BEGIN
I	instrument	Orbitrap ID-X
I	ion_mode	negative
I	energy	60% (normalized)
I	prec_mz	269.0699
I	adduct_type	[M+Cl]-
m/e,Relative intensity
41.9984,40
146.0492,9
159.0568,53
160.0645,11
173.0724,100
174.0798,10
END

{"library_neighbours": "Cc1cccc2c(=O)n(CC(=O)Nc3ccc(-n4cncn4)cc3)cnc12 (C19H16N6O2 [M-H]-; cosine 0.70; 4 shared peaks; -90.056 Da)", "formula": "C12H14N2O3", "smiles": "Cc1nc2onc(C)c2c(C)c1CCC(=O)O", "name": "3-{trimethyl-[1,2]oxazolo[5,4-b]pyridin-5-yl}propanoic acid"}
